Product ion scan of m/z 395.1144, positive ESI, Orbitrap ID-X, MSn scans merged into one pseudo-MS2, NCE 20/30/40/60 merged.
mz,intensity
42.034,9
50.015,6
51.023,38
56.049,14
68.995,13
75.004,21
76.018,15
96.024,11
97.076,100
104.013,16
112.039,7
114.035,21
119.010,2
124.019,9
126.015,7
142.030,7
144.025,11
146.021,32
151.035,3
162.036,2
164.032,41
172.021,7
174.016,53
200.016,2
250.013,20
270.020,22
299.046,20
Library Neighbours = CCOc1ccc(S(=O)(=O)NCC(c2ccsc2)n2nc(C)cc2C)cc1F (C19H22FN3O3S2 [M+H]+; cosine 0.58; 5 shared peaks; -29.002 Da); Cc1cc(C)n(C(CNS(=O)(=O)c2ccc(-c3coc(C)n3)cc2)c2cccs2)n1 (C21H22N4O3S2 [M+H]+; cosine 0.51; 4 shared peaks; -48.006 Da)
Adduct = [M+H]+
Neutral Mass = 394.1075
Candidate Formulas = C18H17F3N4OS (-1.0 ppm), C20H15FN4O4 (-1.5 ppm), C18H14F4N4O2 (+4.7 ppm); 91 CHNOPSFCl formulas within 5 ppm
Formula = C18H17F3N4OS
Fragments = 299.046 C13H10F3N2OS+; 174.016 C7H3F3NO+; 146.021 C6H3F3N+; 104.013 C6H2NO+; 97.076 C5H9N2+; 76.018 C5H2N+; 68.995 CF3+; 42.034 C2H4N+
Groups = amide; pyridine; thiophene; pyrazole; trifluoromethyl
Smiles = Cc1cc(C)n(C(CNC(=O)c2ccc(C(F)(F)F)nc2)c2ccsc2)n1
